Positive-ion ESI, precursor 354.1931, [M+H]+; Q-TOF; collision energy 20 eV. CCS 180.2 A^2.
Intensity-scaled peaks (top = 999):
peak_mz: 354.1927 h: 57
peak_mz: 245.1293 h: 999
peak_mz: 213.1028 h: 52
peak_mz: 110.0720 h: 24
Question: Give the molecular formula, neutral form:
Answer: C19H23N5O2
Question: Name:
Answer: 2-{2-[(2S,4R)-4-methoxy-2-{5H,6H,7H-pyrrolo[2,1-c][1,2,4]triazol-3-yl}pyrrolidin-1-yl]ethoxy}benzonitrile
Question: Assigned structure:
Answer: COC1CC(c2nnc3n2CCC3)N(CCOc2ccccc2C#N)C1
